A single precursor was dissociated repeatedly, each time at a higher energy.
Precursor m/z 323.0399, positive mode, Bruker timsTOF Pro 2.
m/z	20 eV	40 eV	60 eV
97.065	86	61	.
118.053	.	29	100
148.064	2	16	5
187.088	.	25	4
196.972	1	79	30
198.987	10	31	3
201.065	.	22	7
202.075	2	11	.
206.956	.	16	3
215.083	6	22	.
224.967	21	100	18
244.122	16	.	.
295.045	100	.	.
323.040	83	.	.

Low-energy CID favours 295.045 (C13H16BrN2O+), whereas high-energy CID favours 118.053 (C7H6N2+).
Adduct	[M+H]+
Fragments	295.045 C13H16BrN2O+; 244.122 C14H16N2O2+; 224.967 C8H6BrN2O+; 215.083 C12H11N2O2+; 206.956 C8H4BrN2+; 202.075 C11H10N2O2+; 201.065 C11H9N2O2+; 198.987 C7H8BrN2+
Formula	C14H15BrN2O2
Smiles	C1(C(=O)N2CC(=O)Nc3cc(Br)ccc32)CC1CC
